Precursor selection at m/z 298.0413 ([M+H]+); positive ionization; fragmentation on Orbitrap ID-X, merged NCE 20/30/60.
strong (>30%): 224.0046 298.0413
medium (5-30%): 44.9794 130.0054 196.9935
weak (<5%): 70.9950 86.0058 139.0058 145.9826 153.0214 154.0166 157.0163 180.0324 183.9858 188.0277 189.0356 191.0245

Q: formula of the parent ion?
C12H13ClN3O2S+
Formula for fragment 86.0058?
C3H4NS+
To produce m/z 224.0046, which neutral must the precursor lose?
C3H6O2
Neutral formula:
C12H12ClN3O2S
Sum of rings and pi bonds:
8
Identify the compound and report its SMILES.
CCOC(=O)Cc1csc(Nc2ccc(Cl)cn2)n1
